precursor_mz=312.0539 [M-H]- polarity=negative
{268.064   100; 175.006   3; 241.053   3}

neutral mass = 313.0618
candidate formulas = C10H13F2NO8 (+0.8 ppm), C15H12N3O3P (-1.4 ppm), C14H16FNO2S2 (+1.7 ppm), C16H12ClN3O2 (-2.0 ppm), C10H17Cl2F4NO (-3.7 ppm); 30 CHNOPSFCl formulas within 5 ppm
formula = C16H12ClN3O2
fragments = 268.064 C15H11ClN3-; 175.006 C9H4ClN2-
class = Pyrazoles
smiles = c1cc(-c2cnn(-c3ccc(C(=O)O)cc3)c2N)ccc1Cl
name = 4-[5-amino-4-(4-chlorophenyl)-1H-pyrazol-1-yl]benzoic acid
instrument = Orbitrap ID-X
collision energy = NCE 30
